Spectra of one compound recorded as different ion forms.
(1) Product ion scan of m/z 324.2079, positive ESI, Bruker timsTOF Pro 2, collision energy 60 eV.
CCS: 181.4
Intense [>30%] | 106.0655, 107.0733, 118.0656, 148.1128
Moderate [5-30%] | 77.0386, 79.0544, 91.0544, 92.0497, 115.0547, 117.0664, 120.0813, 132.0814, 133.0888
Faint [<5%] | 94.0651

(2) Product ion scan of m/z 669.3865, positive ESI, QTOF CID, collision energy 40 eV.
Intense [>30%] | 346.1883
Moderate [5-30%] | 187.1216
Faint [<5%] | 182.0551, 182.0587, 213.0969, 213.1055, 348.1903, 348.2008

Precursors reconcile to 323.2006 from 324.2079 as [M+H]+; 323.1986 from 669.3865 as [2M+Na]+.
1. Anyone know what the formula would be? C20H25N3O
2. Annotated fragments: from the [M+H]+ precursor, 148.1128 C10H14N+, 132.0814 C9H10N+, 118.0656 C8H8N+, 107.0733 C7H9N+, 106.0655 C7H8N+
3. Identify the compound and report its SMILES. Cc1cccnc1C(NC(=O)NC1Cc2ccccc2C1)C(C)C
4. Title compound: 3-(2,3-dihydro-1H-inden-2-yl)-1-[2-methyl-1-(3-methylpyridin-2-yl)propyl]urea
